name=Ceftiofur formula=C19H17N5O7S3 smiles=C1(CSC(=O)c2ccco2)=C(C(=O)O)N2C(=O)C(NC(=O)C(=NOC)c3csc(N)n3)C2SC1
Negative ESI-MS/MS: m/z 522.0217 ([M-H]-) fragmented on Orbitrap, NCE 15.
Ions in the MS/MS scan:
dominant (30-100%) at m/z 126.985.
intermediate (5-30%) at m/z 110.006 [C5H4NS-], 239.024, 257.016, 350.038, 394.028 [C14H12N5O5S2-].
minor (0-5%) at m/z 208.005, 316.050, 319.019.
